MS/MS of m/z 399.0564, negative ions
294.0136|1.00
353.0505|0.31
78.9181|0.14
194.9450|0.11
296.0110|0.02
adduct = [M+HCOO]-
neutral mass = 354.0579
formula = C15H19BrN2O3
diagnostic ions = 78.9181 = bromide
groups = amide, alcohol, benzene ring, piperidine, aryl bromide
smiles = NC(=O)CC1(O)CCCN(C(=O)Cc2cccc(Br)c2)C1
instrument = Bruker timsTOF Pro 2
collision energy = 20/40/60 eV combined
ccs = 193.4
